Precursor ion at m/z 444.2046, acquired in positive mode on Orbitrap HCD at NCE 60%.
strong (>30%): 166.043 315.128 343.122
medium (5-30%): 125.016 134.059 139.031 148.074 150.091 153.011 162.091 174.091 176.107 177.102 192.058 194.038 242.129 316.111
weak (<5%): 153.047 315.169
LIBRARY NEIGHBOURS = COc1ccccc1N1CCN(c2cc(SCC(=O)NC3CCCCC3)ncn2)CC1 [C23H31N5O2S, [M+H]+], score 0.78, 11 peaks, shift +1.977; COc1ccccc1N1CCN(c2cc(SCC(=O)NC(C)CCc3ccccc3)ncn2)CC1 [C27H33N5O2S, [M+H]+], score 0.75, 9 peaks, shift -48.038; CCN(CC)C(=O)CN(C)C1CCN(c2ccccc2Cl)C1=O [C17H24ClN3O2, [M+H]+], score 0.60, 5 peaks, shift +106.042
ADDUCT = [M+H]+
CANDIDATE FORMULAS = C12H30ClF4N9S (+0.8 ppm), C14H27F6N5O4 (+1.4 ppm), C18H33F3N3O2PS (-2.2 ppm), C22H29N5O3S (-4.0 ppm), C19H32F3NO5S (+4.5 ppm); 69 CHNOPSFCl formulas within 5 ppm
FORMULA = C22H29N5O3S
FRAGMENTS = 343.122 C17H19N4O2S+; 194.038 C8H8N3OS+; 166.043 C7H8N3S+; 162.091 C10H12NO+; 153.011 C6H5N2OS+
SMILES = COc1cccc(N2CCN(c3cc(SCC(=O)NCC4CCCO4)ncn3)CC2)c1
NAME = 2-({6-[4-(3-METHOXYPHENYL)PIPERAZIN-1-YL]PYRIMIDIN-4-YL}SULFANYL)-N-[(OXOLAN-2-YL)METHYL]ACETAMIDE
